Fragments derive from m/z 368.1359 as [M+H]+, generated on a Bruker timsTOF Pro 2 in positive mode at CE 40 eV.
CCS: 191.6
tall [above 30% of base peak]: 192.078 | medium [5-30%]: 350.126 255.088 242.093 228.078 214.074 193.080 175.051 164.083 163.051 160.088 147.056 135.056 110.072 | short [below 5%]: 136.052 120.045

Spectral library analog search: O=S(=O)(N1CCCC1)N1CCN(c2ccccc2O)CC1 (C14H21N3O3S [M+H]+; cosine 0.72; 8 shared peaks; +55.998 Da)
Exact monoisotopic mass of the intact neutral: 367.1281
What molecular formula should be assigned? C18H17N5O4
Which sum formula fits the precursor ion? C18H18N5O4+
Give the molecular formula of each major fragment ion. 255.088 C13H11N4O2+; 214.074 C10H8N5O+; 192.078 C9H10N3O2+; 175.051 C9H7N2O2+; 163.051 C8H7N2O2+; 147.056 C8H7N2O+; 135.056 C7H7N2O+; 110.072 C5H8N3+
Contained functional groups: amide; pyridine; furan
Give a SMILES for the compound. O=C(CCc1nc(-c2ccoc2)no1)Nc1ccc(NC(=O)C2CC2)nc1
